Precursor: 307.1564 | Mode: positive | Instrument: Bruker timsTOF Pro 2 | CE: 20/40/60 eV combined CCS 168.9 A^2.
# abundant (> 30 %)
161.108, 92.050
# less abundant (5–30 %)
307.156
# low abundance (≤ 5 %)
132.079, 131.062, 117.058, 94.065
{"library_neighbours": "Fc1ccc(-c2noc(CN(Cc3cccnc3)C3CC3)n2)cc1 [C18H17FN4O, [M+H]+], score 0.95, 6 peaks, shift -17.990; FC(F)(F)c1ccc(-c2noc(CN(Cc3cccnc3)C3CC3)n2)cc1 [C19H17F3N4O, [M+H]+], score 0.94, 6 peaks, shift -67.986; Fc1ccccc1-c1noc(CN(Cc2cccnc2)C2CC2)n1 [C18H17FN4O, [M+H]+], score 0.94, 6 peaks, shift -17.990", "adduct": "[M+H]+", "candidate_formulas": "C8H19FN10S (-2.5 ppm), C10H22F4N4S (-3.3 ppm), C18H18N4O (+3.5 ppm), C10H19F5N4O (+4.0 ppm), C10H22N6O3S (+5.6 ppm); 27 CHNOPSFCl formulas within 10 ppm", "formula": "C18H18N4O", "smiles": "c1ccc(-c2noc(CN(Cc3cccnc3)C3CC3)n2)cc1"}
